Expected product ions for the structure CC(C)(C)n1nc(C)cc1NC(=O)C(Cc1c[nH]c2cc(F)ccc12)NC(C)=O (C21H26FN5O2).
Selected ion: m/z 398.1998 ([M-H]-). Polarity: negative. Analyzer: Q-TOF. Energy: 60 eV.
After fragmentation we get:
{96.057, 100} (C4H6N3-);{98.025, 11} (C4H4NO2-);{122.036, 11} (C5H4N3O-);{134.041, 7} (C8H5FN-);{151.063, 2};{152.119, 6} (C8H14N3-);{153.078, 61};{158.041, 9} (C10H5FN-);{160.057, 19} (C10H7FN-);{186.036, 12} (C11H5FNO-);{207.125, 6} (C10H15N4O-);{209.141, 7} (C10H17N4O-)
CCS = 197.0
